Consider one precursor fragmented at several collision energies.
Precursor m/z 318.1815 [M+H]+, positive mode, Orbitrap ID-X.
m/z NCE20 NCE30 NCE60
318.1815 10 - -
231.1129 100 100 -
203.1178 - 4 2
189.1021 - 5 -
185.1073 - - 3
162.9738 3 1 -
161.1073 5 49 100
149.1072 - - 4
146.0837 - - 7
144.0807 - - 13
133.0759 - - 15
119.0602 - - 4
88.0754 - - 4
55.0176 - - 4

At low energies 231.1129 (C13H15N2O2+) dominates the spectrum; 161.1073 (C10H13N2+) does so at high energies.
1. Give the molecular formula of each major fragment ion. 231.1129 C13H15N2O2+, 161.1073 C10H13N2+, 144.0807 C10H10N+, 133.0759 C8H9N2+
2. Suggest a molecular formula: C17H23N3O3
3. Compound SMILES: CC1(C)Nc2ccccc2N(CCC(=O)N2CCOCC2)C1=O
